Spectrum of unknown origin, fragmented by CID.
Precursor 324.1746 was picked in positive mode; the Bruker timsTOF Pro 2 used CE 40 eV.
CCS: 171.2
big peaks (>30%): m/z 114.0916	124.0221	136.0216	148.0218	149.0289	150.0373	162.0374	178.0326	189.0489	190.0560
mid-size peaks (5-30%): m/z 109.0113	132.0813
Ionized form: [M+H]+. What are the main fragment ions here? 178.0326 C9H8NOS+, 150.0373 C8H8NS+, 136.0216 C7H6NS+. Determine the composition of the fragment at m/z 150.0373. C8H8NS+. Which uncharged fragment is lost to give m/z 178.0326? C7H18N2O. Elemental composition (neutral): C16H25N3O2S. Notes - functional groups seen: tertiary amine; aniline nitrogen; sulfonamide; benzene ring; piperazine. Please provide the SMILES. CCC1CC1CN1CCN(c2ccccc2S(N)(=O)=O)CC1.
